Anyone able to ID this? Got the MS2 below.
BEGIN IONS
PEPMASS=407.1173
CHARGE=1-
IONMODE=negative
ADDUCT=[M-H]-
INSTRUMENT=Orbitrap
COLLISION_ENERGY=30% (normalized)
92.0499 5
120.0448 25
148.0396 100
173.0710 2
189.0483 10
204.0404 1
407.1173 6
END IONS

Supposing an [M-H]- ion, M works out to 407.1173 + 1.0073 = 408.1246 Da.
Of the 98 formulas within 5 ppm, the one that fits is C21H20N4O3S (-2.5 ppm, RDBE 14).
Formulas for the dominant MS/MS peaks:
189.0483 C10H9N2S-, loss of C11H10N2O3
92.0499 C6H6N-, loss of C15H13N3O3S
Structure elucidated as O=C(Cn1c(=O)oc2ccccc21)NCCn1nc(-c2cccs2)cc1C1CC1; its formula is C21H20N4O3S.
